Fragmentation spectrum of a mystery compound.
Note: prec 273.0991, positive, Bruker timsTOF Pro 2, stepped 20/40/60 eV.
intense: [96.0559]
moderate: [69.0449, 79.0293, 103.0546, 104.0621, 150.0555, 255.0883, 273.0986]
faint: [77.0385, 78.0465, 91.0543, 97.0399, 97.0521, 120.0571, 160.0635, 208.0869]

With [M+H]+ as the ion type, we get M = 273.0991 - 1.0073 = 272.0918.
Got 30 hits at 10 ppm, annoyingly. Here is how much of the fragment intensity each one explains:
C10H13FN4O4 -1.0 ppm, 95%
C13H12N4O3 +3.2 ppm, 100%
C8H13ClN8O +6.4 ppm, 99%
Coverage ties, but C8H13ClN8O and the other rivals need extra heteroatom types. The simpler C13H12N4O3 is right (+3.2 ppm; RDBE 10).
How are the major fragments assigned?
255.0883 C13H11N4O2+, loss of water (H2O)
150.0555 C8H8NO2+, loss of C5H5N3O
104.0621 C8H8+, loss of C5H5N4O3
103.0546 C8H7+, loss of C5H6N4O3
96.0559 C4H6N3+, loss of C9H7NO3
79.0293 C4H3N2+, loss of C9H10N2O3
For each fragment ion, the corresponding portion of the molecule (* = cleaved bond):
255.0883 *[N+](=O)c1cccc(CCC(=O)Nc2cnccn2)c1
150.0555 *CCc1cccc([N+](=O)[O-])c1
104.0621 *CCc1cccc(*)c1
103.0546 *CCc1cccc(*)c1
Verdict: 3-(3-nitrophenyl)-N-(pyrazin-2-yl)propanamide, formula C13H12N4O3, SMILES O=C(CCc1cccc([N+](=O)[O-])c1)Nc1cnccn1.
